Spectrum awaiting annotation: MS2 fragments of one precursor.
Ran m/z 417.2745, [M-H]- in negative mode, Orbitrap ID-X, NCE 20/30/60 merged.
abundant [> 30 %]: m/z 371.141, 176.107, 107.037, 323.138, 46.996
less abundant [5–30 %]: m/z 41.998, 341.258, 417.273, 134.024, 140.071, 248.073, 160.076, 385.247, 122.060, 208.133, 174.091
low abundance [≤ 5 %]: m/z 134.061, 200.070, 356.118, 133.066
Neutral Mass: 418.2832
Diagnostic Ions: 41.998 = cyanate
Formula: C24H38N2O4
Groups: ester; amide; methoxy; benzene ring
Smiles: COC(=O)C(CC(C)C)NC(=O)C(CC(C)C)NC(=O)c1ccc(C(C)(C)C)cc1
